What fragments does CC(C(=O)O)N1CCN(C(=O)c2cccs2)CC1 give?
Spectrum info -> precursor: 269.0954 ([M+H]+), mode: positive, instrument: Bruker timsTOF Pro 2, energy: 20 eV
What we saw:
84.068|3%
110.990|100%
113.108|34%
154.032|9%
157.099|2%
180.049|7%
223.091|31%
226.054|12%
269.096|68%
